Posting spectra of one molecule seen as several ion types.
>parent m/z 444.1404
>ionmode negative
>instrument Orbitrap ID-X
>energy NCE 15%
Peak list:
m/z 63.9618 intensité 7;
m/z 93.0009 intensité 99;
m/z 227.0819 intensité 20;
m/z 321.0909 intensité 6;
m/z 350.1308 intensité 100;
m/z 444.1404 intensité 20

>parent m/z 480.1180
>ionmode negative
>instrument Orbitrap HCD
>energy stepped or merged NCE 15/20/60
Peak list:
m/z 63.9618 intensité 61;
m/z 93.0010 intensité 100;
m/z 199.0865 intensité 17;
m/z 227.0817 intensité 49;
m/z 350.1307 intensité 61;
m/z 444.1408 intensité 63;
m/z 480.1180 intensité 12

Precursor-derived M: 445.1477 from 444.1404 as [M-H]-; 445.1486 from 480.1180 as [M+Cl]-.
Formula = C22H24FN3O4S
Fragments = from the [M+Cl]- precursor, 444.1408 C22H23FN3O4S-; 350.1307 C20H17FN3O2-; 227.0817 C13H11N2O2-; 93.0010 C2H5O2S-; 63.9618 O2S-
Smiles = CCS(=O)(=O)N1CCCc2cc(NC(=O)C3CC(=O)N(c4ccc(F)cc4)C3)ccc21
